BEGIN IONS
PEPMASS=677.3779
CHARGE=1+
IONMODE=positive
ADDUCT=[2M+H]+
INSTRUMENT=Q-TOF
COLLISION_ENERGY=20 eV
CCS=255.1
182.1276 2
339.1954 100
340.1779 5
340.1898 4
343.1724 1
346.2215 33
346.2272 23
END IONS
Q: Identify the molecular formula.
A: C18H22N6O
Q: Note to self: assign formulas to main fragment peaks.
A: 339.1954 C18H23N6O+
Q: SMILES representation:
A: Cc1n[nH]c(C)c1NC(=O)N1CCC(c2c[nH]c3ncccc23)CC1
